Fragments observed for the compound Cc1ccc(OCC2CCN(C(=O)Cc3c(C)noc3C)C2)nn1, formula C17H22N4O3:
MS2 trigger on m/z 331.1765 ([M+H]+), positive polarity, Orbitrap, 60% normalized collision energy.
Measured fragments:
42.0337 : 4.2 C2H4N+
55.0540 : 18.6 C4H7+
56.0493 : 23.7 C3H6N+
57.0697 : 2.2 C4H9+
67.0539 : 6.5 C5H7+
68.0492 : 16.4 C4H6N+
70.0648 : 4.2 C4H8N+
82.0648 : 4.6 C5H8N+
84.0804 : 100.0 C5H10N+
110.0597 : 21.7 C6H8NO+
111.0549 : 10.7 C5H7N2O+
120.0440 : 2.1 C7H6NO+
230.0901 : 2.5
